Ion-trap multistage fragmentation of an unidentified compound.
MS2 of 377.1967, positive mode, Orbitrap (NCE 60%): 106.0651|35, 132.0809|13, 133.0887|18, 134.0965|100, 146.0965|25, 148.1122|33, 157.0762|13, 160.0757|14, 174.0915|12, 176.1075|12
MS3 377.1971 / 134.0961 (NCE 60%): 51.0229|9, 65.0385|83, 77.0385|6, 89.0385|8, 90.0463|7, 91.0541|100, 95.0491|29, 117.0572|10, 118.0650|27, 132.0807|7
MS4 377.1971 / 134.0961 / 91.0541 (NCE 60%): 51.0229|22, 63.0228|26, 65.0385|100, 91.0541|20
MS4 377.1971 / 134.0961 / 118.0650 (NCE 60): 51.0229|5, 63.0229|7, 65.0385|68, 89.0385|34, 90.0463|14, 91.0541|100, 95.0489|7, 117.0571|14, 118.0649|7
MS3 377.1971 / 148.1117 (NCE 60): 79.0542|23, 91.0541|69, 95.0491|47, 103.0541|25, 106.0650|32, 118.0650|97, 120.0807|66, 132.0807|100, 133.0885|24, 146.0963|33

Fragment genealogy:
C22H25N4O2+, minus C13H13N3O2 gives C9H12N+, minus C2H5N gives C7H7+
C22H25N4O2+, minus C13H13N3O2 gives C9H12N+, minus CH4 gives C8H8N+
C22H25N4O2+, minus C12H11N3O2 gives C10H14N+
ADDUCT: [M+H]+
FORMULA: C22H24N4O2
SMILES: CN(C)c1cccc(CCc2nc(C3CC(=O)N(c4ccccc4)C3)no2)c1
